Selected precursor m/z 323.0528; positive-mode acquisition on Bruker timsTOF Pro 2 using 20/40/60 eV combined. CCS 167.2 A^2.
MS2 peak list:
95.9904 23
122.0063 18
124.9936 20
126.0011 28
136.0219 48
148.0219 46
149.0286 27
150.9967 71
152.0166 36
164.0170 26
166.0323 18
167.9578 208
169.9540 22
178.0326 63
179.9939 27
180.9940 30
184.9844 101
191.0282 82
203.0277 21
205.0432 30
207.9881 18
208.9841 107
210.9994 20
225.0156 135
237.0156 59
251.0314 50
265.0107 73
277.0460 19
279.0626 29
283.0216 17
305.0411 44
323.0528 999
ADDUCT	[M+H]+
FORMULA	C14H14N2O3S2
SMILES	C(=C)Cn1c(SC2CC(C)OC2=O)nc2ccsc2c1=O
